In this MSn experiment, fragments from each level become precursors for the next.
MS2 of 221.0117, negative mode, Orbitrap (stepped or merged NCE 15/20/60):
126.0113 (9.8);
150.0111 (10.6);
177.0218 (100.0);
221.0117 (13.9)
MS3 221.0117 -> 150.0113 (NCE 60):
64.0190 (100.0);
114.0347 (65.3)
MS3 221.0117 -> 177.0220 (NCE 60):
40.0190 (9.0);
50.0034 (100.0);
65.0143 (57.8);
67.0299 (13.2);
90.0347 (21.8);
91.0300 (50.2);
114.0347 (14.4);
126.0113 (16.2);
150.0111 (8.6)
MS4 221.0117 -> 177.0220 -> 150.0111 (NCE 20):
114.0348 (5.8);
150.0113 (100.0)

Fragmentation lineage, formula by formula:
C10H6ClN2O2- -(CO2)-> C9H6ClN2- -(CHN)-> C8H5ClN-
{"adduct": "[M-H]-", "formula": "C10H7ClN2O2", "name": "1-(3-chlorophenyl)-1H-pyrazole-4-carboxylic acid", "smiles": "O=C(O)c1cnn(-c2cccc(Cl)c2)c1"}
